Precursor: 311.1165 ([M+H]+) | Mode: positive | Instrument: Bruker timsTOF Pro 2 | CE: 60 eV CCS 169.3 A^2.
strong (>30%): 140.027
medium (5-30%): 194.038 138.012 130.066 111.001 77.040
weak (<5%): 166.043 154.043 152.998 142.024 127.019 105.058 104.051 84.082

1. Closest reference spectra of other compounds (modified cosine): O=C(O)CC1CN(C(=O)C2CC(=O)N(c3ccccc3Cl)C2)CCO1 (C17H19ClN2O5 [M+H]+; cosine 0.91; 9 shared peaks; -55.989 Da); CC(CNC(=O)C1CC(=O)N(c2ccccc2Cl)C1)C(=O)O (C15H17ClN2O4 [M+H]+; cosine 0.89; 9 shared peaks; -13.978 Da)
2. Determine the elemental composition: C15H19ClN2O3
3. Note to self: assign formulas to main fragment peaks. 194.038 C10H9ClNO+; 140.027 C7H7ClN+; 138.012 C7H5ClN+; 130.066 C9H8N+; 77.040 C6H5+
4. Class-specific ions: 77.040 = phenyl
5. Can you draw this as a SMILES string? CCC(NC1CCN(c2ccccc2Cl)C1=O)C(=O)OC
